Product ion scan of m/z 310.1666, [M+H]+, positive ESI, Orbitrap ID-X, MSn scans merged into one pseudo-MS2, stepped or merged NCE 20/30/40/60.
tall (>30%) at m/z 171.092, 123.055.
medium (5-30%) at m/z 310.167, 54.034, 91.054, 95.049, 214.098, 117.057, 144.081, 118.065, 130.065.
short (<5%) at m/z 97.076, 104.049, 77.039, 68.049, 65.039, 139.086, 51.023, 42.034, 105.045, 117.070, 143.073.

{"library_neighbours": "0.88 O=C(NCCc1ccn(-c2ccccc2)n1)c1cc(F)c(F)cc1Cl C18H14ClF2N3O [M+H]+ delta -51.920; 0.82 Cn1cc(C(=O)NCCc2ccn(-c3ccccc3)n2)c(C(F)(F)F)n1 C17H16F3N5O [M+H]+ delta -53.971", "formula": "C17H19N5O", "smiles": "Cc1cc(C(=O)NCCc2ccn(-c3ccccc3)n2)n(C)n1"}
